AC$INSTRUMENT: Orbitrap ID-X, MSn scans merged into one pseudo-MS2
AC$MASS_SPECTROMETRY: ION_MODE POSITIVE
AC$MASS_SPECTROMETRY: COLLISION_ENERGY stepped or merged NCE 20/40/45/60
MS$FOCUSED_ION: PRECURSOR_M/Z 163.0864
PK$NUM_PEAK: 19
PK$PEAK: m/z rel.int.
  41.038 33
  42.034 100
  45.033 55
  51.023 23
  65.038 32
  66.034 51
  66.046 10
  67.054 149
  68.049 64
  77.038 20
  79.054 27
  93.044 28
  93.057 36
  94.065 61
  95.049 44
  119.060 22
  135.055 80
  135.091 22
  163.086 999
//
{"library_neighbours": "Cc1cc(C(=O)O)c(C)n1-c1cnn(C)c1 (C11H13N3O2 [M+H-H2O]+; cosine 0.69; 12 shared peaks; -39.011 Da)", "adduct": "[M+H-H2O]+", "formula": "C9H12N2O2", "neutral_losses": "C2H4 (ethylene) to 135.055", "smiles": "Cn1nc(C(=O)O)c2c1CCCC2", "name": "1-METHYL-4,5,6,7-TETRAHYDRO-1H-INDAZOLE-3-CARBOXYLIC ACID"}
